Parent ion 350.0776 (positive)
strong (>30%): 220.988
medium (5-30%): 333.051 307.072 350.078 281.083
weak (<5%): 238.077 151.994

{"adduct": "[M+H]+", "formula": "C13H14F3N3O3S", "neutral_losses": "H3N (ammonia) to 333.051, CHNO (isocyanic acid) to 307.072", "smiles": "NC(=O)NC1CCN(C(=O)c2ccccc2[S+]([O-])C(F)(F)F)C1", "instrument": "Orbitrap ID-X", "collision_energy": "NCE 15%"}
